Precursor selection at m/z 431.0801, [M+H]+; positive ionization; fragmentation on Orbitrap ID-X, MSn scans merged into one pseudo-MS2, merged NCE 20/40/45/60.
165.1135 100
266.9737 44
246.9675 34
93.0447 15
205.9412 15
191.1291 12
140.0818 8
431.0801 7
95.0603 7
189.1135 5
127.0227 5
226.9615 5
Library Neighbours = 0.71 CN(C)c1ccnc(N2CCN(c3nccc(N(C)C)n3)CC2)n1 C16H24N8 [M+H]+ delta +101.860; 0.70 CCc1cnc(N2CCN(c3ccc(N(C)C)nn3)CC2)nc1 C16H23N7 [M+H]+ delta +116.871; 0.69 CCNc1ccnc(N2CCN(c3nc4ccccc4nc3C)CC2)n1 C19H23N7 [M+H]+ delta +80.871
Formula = C16H18BrF3N6
Smiles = CN(C)c1ccnc(N2CCN(c3ncc(Br)cc3C(F)(F)F)CC2)n1
